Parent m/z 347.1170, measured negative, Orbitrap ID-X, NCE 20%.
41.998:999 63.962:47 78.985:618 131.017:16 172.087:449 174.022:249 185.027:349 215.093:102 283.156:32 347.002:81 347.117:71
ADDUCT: [M-H]-
NEUTRAL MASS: 348.1256
CANDIDATE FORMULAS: C9H14F6N8 (-0.8 ppm), C8H19ClF2N8O3 (+1.7 ppm), C16H20N4O3S (-3.8 ppm); 42 CHNOPSFCl formulas within 5 ppm
FORMULA: C16H20N4O3S
PRECURSOR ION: C16H19N4O3S-
FRAGMENTS: 283.156 C16H19N4O-; 215.093 C11H11N4O-; 174.022 C6H8NO3S-; 172.087 C10H10N3-; 78.985 CH3O2S-; 63.962 O2S-; 41.998 CNO-
NEUTRAL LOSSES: O2S (sulfur dioxide) to 283.156
SMILES: Cc1cc(NC(=O)NC2(C)CCS(=O)(=O)C2)nn1-c1ccccc1
